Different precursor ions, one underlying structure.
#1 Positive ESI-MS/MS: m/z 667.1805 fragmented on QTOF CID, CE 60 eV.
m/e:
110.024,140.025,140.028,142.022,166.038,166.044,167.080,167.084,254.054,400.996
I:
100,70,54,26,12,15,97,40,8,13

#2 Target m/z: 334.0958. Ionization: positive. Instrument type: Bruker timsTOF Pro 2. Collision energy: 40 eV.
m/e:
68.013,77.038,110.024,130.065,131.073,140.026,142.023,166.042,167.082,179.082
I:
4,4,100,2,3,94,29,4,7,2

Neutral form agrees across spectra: 333.0866 from 667.1805 as [2M+H]+; 333.0885 from 334.0958 as [M+H]+.
Question: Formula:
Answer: C16H16ClN3O3
Question: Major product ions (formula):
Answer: from the [M+H]+ precursor, 167.082 C8H11N2O2+, 166.042 C9H9ClN+, 140.026 C7H7ClN+, 110.024 C5H4NO2+, 68.013 C3H2NO+
Question: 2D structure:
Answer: Cc1ocnc1C(=O)N(C)C1CCN(c2ccccc2Cl)C1=O
Question: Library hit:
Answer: N-[1-(2-chlorophenyl)-2-oxopyrrolidin-3-yl]-N,5-dimethyl-1,3-oxazole-4-carboxamide
